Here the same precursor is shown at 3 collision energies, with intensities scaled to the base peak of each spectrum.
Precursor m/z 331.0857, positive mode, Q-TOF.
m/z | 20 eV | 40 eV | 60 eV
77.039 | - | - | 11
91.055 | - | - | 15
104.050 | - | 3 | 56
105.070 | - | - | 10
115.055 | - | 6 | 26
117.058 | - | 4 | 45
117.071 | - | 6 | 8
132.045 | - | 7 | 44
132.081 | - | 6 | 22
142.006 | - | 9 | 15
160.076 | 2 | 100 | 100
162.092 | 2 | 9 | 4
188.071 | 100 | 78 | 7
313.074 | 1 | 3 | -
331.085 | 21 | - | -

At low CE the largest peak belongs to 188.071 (C11H10NO2+); by high CE, 160.076 (C10H10NO+) is largest.
By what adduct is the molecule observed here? [M+H]+
Best-fit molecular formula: C17H15ClN2O3
Resolved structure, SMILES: O=C(Nc1ccc(O)c(Cl)c1)c1cccc(N2CCCC2=O)c1
